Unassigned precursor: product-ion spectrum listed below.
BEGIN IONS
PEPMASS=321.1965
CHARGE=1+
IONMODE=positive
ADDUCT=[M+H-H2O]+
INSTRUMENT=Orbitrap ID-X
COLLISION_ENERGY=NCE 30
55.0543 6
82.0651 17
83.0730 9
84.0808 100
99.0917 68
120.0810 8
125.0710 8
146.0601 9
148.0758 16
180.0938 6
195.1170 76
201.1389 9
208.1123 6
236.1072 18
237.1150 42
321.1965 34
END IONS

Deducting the [M+H-H2O]+ adduct from the precursor gives 321.1965 + 17.0033 = 338.1998 Da.
Within 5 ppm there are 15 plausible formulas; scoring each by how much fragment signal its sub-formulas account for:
C12H28FN6O2P +0.7 ppm, 83%
C21H26N2O2 +1.1 ppm, 100%
C11H24F2N8O2 +2.2 ppm, 82%
best_formula=C21H26N2O2 ppm_error=+1.1 rdbe=10
Peak-by-peak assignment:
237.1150 C16H15NO+, loss of C5H10N
236.1072 C16H14NO+, loss of piperidine (C5H11N)
201.1389 C13H17N2+, loss of C8H8O
195.1170 C15H15+, loss of C6H10N2O
148.0758 C9H10NO+, loss of C12H15N
146.0601 C9H8NO+, loss of C12H17N
99.0917 C5H11N2+, loss of C16H14O
84.0808 C5H10N+, loss of C16H15NO; tetrahydropyridinium (piperidine type)
82.0651 C5H8N+, loss of C16H17NO
Interpreted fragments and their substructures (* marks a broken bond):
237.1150 *NC(=O)C(*)(c1cccc(C)c1)c1cccc(C)c1
236.1072 *NC(=O)C(*)(c1cccc(C)c1)c1cccc(C)c1
195.1170 *C(*)(c1cccc(C)c1)c1cccc(C)c1
99.0917 *NN1CCCCC1
Spectrum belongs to 2-hydroxy-2,2-bis(3-methylphenyl)-N-(1-piperidinyl)acetamide (C21H26N2O2); structure given as c1ccc(C(O)(C(=O)NN2CCCCC2)c2cccc(C)c2)cc1C.
What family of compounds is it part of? Diphenylmethanes
